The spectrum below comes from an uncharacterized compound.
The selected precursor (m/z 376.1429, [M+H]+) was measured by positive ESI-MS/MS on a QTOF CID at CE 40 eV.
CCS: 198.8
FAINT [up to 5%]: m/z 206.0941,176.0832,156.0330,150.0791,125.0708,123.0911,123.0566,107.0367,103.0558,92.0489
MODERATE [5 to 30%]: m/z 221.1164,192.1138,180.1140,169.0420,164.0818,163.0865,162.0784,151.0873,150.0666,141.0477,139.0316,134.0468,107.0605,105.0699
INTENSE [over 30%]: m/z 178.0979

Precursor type [M+H]+; M(neutral) = 376.1429 - 1.0073 = 375.1356 Da.
Elemental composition C19H22ClN3O3 (+1.7 ppm, RDBE 10), picked from 98 formulas within 10 ppm.
Fragment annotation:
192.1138 C10H14N3O+, loss of C9H9ClO2
178.0979 C9H12N3O+, loss of C10H11ClO2
169.0420 C9H10ClO+, loss of C10H13N3O2
164.0818 C8H10N3O+, loss of C11H13ClO2
163.0865 C9H11N2O+, loss of C10H12ClNO2
151.0873 C8H11N2O+, loss of C11H12ClNO2
150.0666 C7H8N3O+, loss of C12H15ClO2
141.0477 C8H10Cl+, loss of C11H13N3O3
139.0316 C8H8Cl+, loss of C11H15N3O3
Solution: 7-[2-(4-chloro-3,5-dimethylphenoxy)acetyl]-3-ethyl-3H,4H,5H,6H,7H,8H-pyrido[3,4-d]pyrimidin-4-one (C19H22ClN3O3), SMILES CCn1cnc2c(c1=O)CCN(C(=O)COc1cc(C)c(Cl)c(C)c1)C2.
